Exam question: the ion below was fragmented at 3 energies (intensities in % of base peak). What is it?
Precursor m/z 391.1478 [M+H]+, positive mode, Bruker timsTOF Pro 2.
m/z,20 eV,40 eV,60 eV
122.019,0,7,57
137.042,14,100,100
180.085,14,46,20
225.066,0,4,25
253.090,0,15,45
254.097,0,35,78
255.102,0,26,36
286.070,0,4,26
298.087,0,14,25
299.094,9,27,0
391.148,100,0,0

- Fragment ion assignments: 299.094 C20H13NO2+; 298.087 C20H12NO2+; 286.070 C19H12NS+; 254.097 C19H12N+; 253.090 C19H11N+; 225.066 C13H9N2O2+; 122.019 C7H6S+
- Give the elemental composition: C23H22N2O2S
- SMILES: CCN1CC(=Cc2ccc(SC)cc2)c2nc3ccccc3c(C(=O)O)c2C1
- Identify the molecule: 2-ethyl-4-{[4-(methylsulfanyl)phenyl]methylidene}-1H,2H,3H,4H-benzo[b]1,6-naphthyridine-10-carboxylic acid
